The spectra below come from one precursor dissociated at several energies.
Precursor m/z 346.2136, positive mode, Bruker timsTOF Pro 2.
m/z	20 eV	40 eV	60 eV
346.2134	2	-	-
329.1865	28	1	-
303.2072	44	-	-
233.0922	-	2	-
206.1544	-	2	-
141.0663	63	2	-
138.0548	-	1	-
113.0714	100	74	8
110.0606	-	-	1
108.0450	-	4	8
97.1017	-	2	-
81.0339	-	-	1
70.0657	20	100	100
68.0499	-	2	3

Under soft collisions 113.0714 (C5H9N2O+) leads; under hard collisions 70.0657 (C4H8N+) leads.
Question: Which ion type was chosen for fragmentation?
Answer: [M+H]+
Question: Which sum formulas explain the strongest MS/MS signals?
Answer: 329.1865 C19H25N2O3+, 303.2072 C18H27N2O2+, 141.0663 C6H9N2O2+, 113.0714 C5H9N2O+, 70.0657 C4H8N+
Question: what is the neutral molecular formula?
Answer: C19H27N3O3
Question: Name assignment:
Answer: (2S)-N2-[4-(cyclohexylmethoxy)phenyl]pyrrolidine-1,2-dicarboxamide
Question: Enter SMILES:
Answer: C1CC(C(=O)Nc2ccc(OCC3CCCCC3)cc2)N(C(N)=O)C1
